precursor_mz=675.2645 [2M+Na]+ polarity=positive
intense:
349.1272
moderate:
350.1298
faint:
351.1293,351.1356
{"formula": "C17H18N4O3", "instrument": "Bruker timsTOF Pro 2", "collision_energy": "20 eV", "ccs": "249.2"}
